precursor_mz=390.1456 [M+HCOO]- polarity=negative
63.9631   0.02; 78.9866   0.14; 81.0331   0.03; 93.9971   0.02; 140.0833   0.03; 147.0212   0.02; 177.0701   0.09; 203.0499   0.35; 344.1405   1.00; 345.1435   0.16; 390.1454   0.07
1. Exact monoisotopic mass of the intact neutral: 345.1471
2. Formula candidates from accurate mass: C13H23N5O4S (+0.9 ppm), C11H25FN3O6P (+2.6 ppm), C9H16F5N9 (+7.3 ppm), C10H25Cl2N7O2 (+7.9 ppm), C13H28FNO4S2 (+8.7 ppm); 56 CHNOPSFCl formulas within 10 ppm
3. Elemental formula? C13H23N5O4S
4. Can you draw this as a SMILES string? COCCn1cc(NC(=O)NC2CCN(S(C)(=O)=O)CC2)cn1
5. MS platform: Bruker timsTOF Pro 2
6. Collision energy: 20/40/60 eV combined
7. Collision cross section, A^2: 195.8
